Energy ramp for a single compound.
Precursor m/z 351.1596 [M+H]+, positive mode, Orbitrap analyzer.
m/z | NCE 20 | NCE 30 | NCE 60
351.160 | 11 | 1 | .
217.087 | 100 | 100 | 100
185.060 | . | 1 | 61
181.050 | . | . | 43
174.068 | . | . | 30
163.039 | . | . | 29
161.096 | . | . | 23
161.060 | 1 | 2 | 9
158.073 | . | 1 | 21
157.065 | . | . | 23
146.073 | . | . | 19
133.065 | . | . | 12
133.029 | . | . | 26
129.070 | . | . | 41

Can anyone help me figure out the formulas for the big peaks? 217.087 C13H13O3+; 185.060 C12H9O2+; 174.068 C11H10O2+; 161.096 C11H13O+; 158.073 C11H10O+; 157.065 C11H9O+; 146.073 C10H10O+; 133.065 C9H9O+
Which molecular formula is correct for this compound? C22H22O4
Top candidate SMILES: COc1ccc(C=CC(=O)c2ccc(OC)c3c2OC(C)(C)C=C3)cc1
Q: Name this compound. Millepachine
